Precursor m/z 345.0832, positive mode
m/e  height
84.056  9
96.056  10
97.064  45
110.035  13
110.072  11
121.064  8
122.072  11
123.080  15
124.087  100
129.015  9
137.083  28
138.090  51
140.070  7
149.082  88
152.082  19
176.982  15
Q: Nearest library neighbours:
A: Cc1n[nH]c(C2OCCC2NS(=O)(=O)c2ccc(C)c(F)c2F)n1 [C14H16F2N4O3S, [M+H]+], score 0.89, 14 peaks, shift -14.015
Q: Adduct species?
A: [M+H]+
Q: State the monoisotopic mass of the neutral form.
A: 344.0755
Q: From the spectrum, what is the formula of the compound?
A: C13H14F2N4O3S
Q: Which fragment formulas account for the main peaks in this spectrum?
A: 149.082 C7H9N4+, 137.083 C6H9N4+, 124.087 C6H10N3+
Q: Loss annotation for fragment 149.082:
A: C6H6F2O3S
Q: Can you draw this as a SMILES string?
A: Cc1n[nH]c(C2OCCC2NS(=O)(=O)c2ccc(F)cc2F)n1
Q: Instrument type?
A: Bruker timsTOF Pro 2
Q: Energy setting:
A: 40 eV
Q: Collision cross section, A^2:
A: 169.7
